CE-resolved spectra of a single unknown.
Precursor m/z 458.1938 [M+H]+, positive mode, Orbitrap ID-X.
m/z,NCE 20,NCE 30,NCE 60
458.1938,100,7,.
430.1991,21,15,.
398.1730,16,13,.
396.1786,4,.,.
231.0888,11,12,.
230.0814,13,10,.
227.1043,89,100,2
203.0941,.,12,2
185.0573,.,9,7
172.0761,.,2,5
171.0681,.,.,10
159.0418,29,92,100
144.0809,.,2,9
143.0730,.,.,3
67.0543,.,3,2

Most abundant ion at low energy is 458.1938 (C26H27F3NO3+); at high energy it is 159.0418 (C8H6F3+).
- Fragment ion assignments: 430.1991 C25H27F3NO2+; 398.1730 C24H23F3NO+; 231.0888 C13H13NO3+; 230.0814 C13H12NO3+; 227.1043 C13H14F3+; 203.0941 C12H13NO2+; 171.0681 C11H9NO+; 159.0418 C8H6F3+
- Formula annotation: C26H26F3NO3
- SMILES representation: O=C(O)CC1CCc2c1[nH]c1ccc(OCc3ccc(C4CCCC4)c(C(F)(F)F)c3)cc21
- Molecule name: Etrasimod
